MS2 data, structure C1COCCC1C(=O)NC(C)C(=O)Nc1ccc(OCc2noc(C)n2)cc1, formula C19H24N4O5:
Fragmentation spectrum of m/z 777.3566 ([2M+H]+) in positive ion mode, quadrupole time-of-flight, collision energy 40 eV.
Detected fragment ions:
strong, > 30 %: [184.097 [C9H14NO3+]]
medium, 5–30 %: [156.105, 157.105, 206.092 [C10H12N3O2+], 206.095]
